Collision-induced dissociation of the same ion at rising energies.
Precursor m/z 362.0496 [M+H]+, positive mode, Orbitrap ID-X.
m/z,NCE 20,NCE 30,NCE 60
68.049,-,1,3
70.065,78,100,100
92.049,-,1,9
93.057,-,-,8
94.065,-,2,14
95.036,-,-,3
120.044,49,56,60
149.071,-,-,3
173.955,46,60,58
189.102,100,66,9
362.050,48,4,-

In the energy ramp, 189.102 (C11H13N2O+) starts as the base peak and 70.065 (C4H8N+) ends as it.
fragments	189.102 C11H13N2O+; 173.955 C5H5BrNO+; 120.044 C7H6NO+; 94.065 C6H8N+; 70.065 C4H8N+
formula	C16H16BrN3O2
smiles	O=C(Cc1cccnc1)N1CCC(Oc2ccncc2Br)C1
